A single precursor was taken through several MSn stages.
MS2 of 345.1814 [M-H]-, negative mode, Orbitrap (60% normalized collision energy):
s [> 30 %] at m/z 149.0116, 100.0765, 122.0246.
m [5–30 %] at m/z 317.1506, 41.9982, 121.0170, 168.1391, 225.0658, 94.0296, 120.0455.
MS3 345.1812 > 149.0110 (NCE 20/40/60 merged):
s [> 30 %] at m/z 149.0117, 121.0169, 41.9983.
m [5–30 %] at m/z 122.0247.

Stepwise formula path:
C19H25N2O4- -(C12H22NO)-> C7H3NO3-
{"formula": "C19H26N2O4", "smiles": "c1(NC(=O)C2CCN(C(=O)C(C)(C)C)CC2)ccc2c(c1)OCCO2"}
